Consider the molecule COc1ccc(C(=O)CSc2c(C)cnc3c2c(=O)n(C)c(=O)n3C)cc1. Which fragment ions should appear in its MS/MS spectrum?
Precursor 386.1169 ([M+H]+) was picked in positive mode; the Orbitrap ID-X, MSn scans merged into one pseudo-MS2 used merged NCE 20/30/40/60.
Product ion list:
mz <- c(386.117, 250.064, 237.057, 236.049, 222.087, 179.027, 165.066, 165.037, 152.016, 138.055, 135.044, 124.021, 121.065, 96.044, 95.049, 92.026, 84.044, 77.038, 64.031, 51.023)
intensity <- c(33, 23, 21, 51, 100, 19, 35, 8, 10, 31, 27, 6, 8, 6, 6, 9, 8, 11, 4, 4)
annotation <- c("C19H20N3O4S+", "C11H12N3O2S+", NA, "C10H10N3O2S+", NA, NA, NA, "C9H9OS+", NA, NA, "C8H7O2+", NA, "C8H9O+", NA, "C6H7O+", "C6H4O+", NA, "C6H5+", "C5H4+", NA)
